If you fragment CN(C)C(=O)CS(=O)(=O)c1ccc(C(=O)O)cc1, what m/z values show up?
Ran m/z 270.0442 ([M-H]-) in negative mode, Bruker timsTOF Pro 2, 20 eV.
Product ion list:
> 30 %: 226.054 / 139.994. 5–30 %: 162.093 / 270.044.
Collision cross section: 161.8
